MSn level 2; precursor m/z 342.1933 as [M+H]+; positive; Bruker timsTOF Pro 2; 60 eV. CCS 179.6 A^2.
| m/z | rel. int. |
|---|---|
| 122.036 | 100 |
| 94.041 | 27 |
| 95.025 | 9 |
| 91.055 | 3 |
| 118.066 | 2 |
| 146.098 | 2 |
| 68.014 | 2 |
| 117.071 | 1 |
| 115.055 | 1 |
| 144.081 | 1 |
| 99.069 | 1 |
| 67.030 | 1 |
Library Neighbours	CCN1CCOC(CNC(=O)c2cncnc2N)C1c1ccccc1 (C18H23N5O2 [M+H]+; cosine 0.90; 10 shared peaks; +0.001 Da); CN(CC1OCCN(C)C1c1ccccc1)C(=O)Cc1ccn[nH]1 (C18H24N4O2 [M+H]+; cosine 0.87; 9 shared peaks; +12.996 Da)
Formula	C18H23N5O2
Fragments	122.036 C5H4N3O+, 94.041 C4H4N3+, 91.055 C7H7+
Groups	amide; tertiary amine; benzene ring; morpholine; pyrimidine
Smiles	n1cnc(N)c(C(=O)N(C)CC2OCCN(C)C2c2ccccc2)c1
